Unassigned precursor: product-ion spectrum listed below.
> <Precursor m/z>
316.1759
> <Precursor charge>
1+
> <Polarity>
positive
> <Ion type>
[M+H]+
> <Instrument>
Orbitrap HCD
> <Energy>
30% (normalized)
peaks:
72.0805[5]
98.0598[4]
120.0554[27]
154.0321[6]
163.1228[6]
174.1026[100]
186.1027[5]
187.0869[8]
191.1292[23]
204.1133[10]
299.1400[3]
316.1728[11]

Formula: C16H21N5O2
Smiles: CC(C)C(NC(=O)C1CCCC(=O)N1)c1nnc2ccccn12
